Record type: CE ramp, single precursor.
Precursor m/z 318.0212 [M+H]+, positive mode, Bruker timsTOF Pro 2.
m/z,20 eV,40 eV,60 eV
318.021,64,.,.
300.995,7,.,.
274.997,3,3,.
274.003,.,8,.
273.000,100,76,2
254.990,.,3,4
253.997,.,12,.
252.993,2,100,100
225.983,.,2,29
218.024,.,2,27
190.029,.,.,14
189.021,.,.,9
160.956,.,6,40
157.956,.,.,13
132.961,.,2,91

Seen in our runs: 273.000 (C11H8Cl2FN2O+) tops the low-energy scan, 252.993 (C11H7Cl2N2O+) tops the high-energy scan.
FORMULA: C12H10Cl2FN3O2
SMILES: NC(=O)C1CC(F)CN1c1nc2cc(Cl)cc(Cl)c2o1
